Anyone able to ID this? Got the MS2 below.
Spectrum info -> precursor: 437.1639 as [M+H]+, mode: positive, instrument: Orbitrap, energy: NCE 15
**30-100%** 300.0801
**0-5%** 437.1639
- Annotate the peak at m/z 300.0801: C15H14N3O2S+
- Formula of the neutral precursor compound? C23H24N4O3S
- What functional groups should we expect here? amide, methoxy, thioether, benzene ring, pyridine, pyrimidine
- Proposed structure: COc1ccccc1CNC(=O)CSc1nc(=O)n(Cc2ccccn2)c2c1CCC2
